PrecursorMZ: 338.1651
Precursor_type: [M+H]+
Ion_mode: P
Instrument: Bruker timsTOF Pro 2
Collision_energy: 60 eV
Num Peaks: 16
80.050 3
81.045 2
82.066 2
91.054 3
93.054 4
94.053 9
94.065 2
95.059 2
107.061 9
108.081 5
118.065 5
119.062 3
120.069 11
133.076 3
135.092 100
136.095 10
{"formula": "C15H23N5O2S", "smiles": "CC(C)Cn1cnc(S(=O)(=O)NCc2cn3c(n2)CCCC3)c1", "name": "N-({5H,6H,7H,8H-imidazo[1,2-a]pyridin-2-yl}methyl)-1-(2-methylpropyl)-1H-imidazole-4-sulfonamide"}
